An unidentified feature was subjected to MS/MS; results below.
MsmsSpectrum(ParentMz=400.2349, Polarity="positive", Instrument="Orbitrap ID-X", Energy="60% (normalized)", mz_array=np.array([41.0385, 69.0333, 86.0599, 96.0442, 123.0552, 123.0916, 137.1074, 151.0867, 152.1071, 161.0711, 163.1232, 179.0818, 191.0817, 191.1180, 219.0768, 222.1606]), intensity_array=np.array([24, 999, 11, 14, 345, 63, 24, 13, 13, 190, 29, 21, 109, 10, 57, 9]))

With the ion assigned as [M+H]+, the free molecule has mass 400.2349 - 1.0073 = 399.2276.
5 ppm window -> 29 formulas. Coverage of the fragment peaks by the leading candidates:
C18H30FN5O4 -1.4 ppm, 97%
C21H29N5O3 +1.5 ppm, 100%
C19H34N3O4P -2.7 ppm, 97%
C16H30ClN9O +3.6 ppm, 100%
Parsimony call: C21H29N5O3 (+1.5 ppm, RDBE 10) beats C16H30ClN9O, which covers the fragments equally but needs more heteroatom kinds.
Taking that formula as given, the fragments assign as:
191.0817 C10H11N2O2+, loss of C11H19N3O
161.0711 C9H9N2O+, loss of C12H21N3O2
123.0916 C7H11N2+, loss of C14H19N3O3
123.0552 C6H7N2O+, loss of C15H23N3O2
69.0333 C4H5O+, loss of C17H25N5O2
Assign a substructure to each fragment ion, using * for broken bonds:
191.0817 *COc1ccc(NC(=O)C2CC2)cn1
161.0711 *c1ccc(NC(=O)C2CC2)cn1
123.0916 *Cc1c(C)nn(C)c1C
123.0552 *COc1ccc(N*)cn1
The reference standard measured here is N-[6-({METHYL[3-(1,3,5-TRIMETHYL-1H-PYRAZOL-4-YL)PROPYL]CARBAMOYL}METHOXY)PYRIDIN-3-YL]CYCLOPROPANECARBOXAMIDE, C21H29N5O3, Cc1nn(C)c(C)c1CCCN(C)C(=O)COc1ccc(NC(=O)C2CC2)cn1.
